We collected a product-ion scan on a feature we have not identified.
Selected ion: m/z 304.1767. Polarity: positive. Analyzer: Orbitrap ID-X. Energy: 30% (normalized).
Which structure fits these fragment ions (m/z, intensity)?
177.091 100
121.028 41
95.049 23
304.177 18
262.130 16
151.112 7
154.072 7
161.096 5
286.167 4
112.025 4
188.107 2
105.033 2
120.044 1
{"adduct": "[M+H]+", "neutral_losses": "C3H6 (propene) to 262.130", "formula": "C15H21N5O2", "smiles": "CCCCOc1ccc(C(=O)Nc2nnn(CCC)n2)cc1"}
